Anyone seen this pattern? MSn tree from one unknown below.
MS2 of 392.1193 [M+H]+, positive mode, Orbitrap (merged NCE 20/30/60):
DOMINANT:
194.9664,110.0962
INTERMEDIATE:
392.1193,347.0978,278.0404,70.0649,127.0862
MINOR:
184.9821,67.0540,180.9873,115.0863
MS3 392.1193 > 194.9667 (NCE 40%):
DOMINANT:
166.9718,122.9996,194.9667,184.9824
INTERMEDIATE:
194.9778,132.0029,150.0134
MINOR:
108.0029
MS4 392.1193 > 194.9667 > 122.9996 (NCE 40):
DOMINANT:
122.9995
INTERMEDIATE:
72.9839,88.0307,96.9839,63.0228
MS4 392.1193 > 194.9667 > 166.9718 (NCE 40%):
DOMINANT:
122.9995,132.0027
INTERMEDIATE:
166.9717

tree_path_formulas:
C19H23ClN3O2S+ -(C10H19N3O)-> C9H4ClOS+ -(CO)-> C8H4ClS+
What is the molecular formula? C19H22ClN3O2S
Structural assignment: NC(=O)C1CCCN1C1CCN(C(=O)c2cc3c(Cl)cccc3s2)CC1
Can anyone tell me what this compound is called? 1-[1-(4-chloro-1-benzothiophene-2-carbonyl)piperidin-4-yl]pyrrolidine-2-carboxamide
